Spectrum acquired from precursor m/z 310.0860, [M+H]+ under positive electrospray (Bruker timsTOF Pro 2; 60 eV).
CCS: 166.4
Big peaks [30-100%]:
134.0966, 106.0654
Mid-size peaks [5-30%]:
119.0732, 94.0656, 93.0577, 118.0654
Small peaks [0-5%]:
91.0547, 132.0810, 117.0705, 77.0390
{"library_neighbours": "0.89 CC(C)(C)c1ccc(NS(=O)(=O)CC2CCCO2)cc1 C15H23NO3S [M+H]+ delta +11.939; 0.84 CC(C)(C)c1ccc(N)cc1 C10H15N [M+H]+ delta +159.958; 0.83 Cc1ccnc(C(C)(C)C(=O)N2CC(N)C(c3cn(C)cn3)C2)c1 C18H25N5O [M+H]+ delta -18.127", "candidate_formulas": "C13H15N3O4S (+1.3 ppm), C10H13F6NO3 (-4.0 ppm), C14H8FN7O (+4.2 ppm), C19H10F3N (+7.1 ppm), C12H18F2NO2PS (+7.5 ppm); 57 CHNOPSFCl formulas within 10 ppm", "formula": "C13H15N3O4S", "diagnostic_ions": "77.0390 = phenyl", "name": "2-[4-(1H-imidazole-4-sulfonamido)phenyl]-2-methylpropanoic acid", "smiles": "CC(C)(C(=O)O)c1ccc(NS(=O)(=O)c2cnc[nH]2)cc1"}
